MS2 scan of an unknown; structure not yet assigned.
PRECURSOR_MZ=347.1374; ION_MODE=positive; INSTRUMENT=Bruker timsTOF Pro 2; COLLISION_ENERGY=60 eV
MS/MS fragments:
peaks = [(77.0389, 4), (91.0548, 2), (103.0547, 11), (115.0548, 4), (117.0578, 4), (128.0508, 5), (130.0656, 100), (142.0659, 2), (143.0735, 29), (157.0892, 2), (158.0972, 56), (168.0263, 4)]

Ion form [M+H]+; neutral M computed as 347.1374 - 1.0073 = 346.1301.
Formula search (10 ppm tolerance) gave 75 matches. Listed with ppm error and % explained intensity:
C14H15FN8O2 -0.2 ppm, 100%
C16H18F4N2O2 -0.9 ppm, 100%
C19H17F3N2O +2.4 ppm, 100%
C11H16F2N8O3 -3.5 ppm, 100%
While C19H17F3N2O and C14H15FN8O2 explain an equal share of the peaks, the assignment goes to C19H17F3N2O (+2.4 ppm, RDBE 11).
With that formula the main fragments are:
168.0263 C8H4F2NO+, loss of C11H14FN
143.0735 C10H9N+, loss of C9H9F3NO
130.0656 C9H8N+, loss of C10H10F3NO; indolylmethyl (quinolinium)
117.0578 C8H7N+, loss of C11H11F3NO
115.0548 C9H7+, loss of C10H11F3N2O
77.0389 C6H5+, loss of C13H13F3N2O; phenyl
Our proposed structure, CCn1cc(CC(=O)Nc2ccccc2C(F)(F)F)c2ccccc21, matches the formula C19H17F3N2O.
